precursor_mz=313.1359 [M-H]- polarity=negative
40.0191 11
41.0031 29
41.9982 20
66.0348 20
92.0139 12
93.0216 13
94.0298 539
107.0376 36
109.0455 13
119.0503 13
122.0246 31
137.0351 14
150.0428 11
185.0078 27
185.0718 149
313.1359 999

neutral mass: 314.1431
formula: C18H19FN2O2
fragments: 185.0718 C11H9N2O-; 122.0246 C6H4NO2-; 94.0298 C5H4NO-
rdbe: 10
smiles: O=C(c1ccc[nH]c1=O)N1CCC(Cc2ccc(F)cc2)CC1
instrument: Orbitrap ID-X, MSn scans merged into one pseudo-MS2
collision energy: merged NCE 20/40/60
